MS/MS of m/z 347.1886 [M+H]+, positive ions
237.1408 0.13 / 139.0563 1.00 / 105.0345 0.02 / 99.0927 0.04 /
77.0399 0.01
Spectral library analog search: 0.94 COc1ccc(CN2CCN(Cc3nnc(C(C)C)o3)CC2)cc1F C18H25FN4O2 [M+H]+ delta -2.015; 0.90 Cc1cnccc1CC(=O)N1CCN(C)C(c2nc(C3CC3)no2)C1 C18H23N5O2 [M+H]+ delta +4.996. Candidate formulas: C18H23FN4O2 (+2.4 ppm), C10H22N10O4 (-3.5 ppm), C19H32Cl2O (-4.9 ppm), C15H29F3O3S (+6.9 ppm), C20H26O5 (+9.5 ppm); 44 CHNOPSFCl formulas within 10 ppm. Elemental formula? C18H23FN4O2. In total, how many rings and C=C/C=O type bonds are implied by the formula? 9. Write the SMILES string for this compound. COc1ccc(CN2CCN(Cc3nnc(C4CC4)o3)CC2)cc1F. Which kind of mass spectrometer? Bruker timsTOF Pro 2. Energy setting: 40 eV. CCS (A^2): 182.6.
